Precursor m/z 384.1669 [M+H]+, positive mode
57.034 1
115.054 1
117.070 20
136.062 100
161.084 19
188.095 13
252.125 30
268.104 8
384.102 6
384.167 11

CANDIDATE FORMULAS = C19H21N5O4 (+0.7 ppm), C11H22F5N5O4 (+1.1 ppm), C22H20F3N3 (-3.4 ppm); 42 CHNOPSFCl formulas within 5 ppm
FORMULA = C19H21N5O4
NEUTRAL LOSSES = C5H8O4 (an anhydropentose) to 252.125
DIAGNOSTIC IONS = 136.062 = protonated adenine
SMILES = OCC1OC(n2cnc3c(NC4CCc5ccccc54)ncnc32)C(O)C1O
INSTRUMENT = Orbitrap ID-X
COLLISION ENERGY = merged NCE 20/30/60
